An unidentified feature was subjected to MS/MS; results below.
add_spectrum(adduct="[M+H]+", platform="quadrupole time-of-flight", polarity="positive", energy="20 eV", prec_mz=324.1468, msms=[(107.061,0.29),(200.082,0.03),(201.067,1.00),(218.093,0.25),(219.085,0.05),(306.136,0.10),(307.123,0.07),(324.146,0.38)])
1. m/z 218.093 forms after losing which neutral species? C6H6N2
2. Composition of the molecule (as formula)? C17H17N5O2
3. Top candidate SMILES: c1(-c2ccc(OC)cc2)cc(C(=O)NC(C)c2cnccn2)[nH]n1
